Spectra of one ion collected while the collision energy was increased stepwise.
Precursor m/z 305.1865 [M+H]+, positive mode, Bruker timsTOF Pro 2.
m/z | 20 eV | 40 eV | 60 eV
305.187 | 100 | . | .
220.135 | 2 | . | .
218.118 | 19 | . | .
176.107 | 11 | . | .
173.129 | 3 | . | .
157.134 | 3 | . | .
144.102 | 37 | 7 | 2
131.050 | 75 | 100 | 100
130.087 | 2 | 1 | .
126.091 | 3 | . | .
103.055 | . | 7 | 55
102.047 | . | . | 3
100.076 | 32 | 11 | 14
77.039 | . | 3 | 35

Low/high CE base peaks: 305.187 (C17H25N2O3+) / 131.050 (C9H7O+).
Which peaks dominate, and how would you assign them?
218.118 C13H16NO2+; 176.107 C11H14NO+; 144.102 C7H14NO2+; 131.050 C9H7O+; 103.055 C8H7+; 100.076 C5H10NO+; 77.039 C6H5+
Chemical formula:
C17H24N2O3
Best-matching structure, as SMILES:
CN(Cc1coc2ccccc12)CC(O)CN1CCOCC1
